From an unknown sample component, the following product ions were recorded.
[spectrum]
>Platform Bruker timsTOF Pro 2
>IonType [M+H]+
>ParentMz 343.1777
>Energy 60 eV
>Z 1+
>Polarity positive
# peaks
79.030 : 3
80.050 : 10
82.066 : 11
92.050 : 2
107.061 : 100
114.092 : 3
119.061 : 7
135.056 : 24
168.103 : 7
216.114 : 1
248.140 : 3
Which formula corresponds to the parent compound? C18H22N4O3
SMILES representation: c1ccc(OCC2CC(OC)CN2C(=O)CCc2ccncn2)cn1
